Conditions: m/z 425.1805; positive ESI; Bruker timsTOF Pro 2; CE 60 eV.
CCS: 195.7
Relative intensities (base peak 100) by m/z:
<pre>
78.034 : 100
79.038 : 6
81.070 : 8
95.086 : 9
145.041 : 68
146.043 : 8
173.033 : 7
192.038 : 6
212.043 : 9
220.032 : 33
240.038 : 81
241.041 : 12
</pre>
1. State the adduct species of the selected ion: [M+H]+
2. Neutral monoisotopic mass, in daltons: 424.1722
3. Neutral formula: C20H23F3N4O3
4. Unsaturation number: 10
5. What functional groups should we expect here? ester, amide, pyridine, piperidine, pyrazole, trifluoromethyl
6. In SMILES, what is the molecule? CCOC(=O)CCC1CCCN(C(=O)c2cnn(-c3ccccn3)c2C(F)(F)F)C1
